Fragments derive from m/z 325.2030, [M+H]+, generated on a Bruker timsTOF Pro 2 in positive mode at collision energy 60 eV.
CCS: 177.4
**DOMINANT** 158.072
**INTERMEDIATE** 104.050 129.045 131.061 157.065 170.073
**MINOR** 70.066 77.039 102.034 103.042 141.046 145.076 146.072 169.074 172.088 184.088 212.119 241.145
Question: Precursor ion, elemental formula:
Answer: C19H25N4O+
Question: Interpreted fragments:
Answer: 170.073 C10H8N3+; 158.072 C9H8N3+; 131.061 C8H7N2+; 129.045 C8H5N2+; 104.050 C7H6N+
Question: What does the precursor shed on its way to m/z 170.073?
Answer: C9H17NO
Question: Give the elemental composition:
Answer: C19H24N4O
Question: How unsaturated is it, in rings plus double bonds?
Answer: 10
Question: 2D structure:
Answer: C=CCCC(=O)N(C)C1CCN(c2ncnc3ccccc23)CC1
